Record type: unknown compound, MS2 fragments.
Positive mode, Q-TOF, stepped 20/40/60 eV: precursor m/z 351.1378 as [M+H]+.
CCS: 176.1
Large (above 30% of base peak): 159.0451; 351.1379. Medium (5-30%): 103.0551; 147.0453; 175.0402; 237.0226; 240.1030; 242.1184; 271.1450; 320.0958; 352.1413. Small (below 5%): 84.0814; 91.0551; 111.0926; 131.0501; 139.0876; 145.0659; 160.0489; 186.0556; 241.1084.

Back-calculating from [M+H]+, 351.1378 - 1.0073 yields a neutral mass of 350.1305 Da.
Taking C17H22N2O4S from the 81 candidates at 10 ppm (+1.4 ppm error, RDBE 8).
Candidate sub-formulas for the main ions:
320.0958 C16H18NO4S+, loss of methylamine (CH5N)
271.1450 C16H19N2O2+, loss of CH4O2S
240.1030 C15H14NO2+, loss of C2H9NO2S
159.0451 C10H7O2+, loss of C7H16N2O2S
147.0453 C9H7O2+, loss of C8H16N2O2S
Matched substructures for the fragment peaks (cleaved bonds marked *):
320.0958 *C1CCCN(C(=O)c2oc3ccccc3c2CS(C)(=O)=O)C1
271.1450 *Cc1c(C(=O)N2CCCC(NC)C2)oc2ccccc12
240.1030 *Cc1c(C(=O)N2CCCC(*)C2)oc2ccccc12
159.0451 *Cc1c(C(*)=O)oc2ccccc12
Verdict: 1-[3-(methanesulfonylmethyl)-1-benzofuran-2-carbonyl]-N-methylpiperidin-3-amine, formula C17H22N2O4S, SMILES N1(C(=O)c2oc3ccccc3c2CS(C)(=O)=O)CCCC(NC)C1.
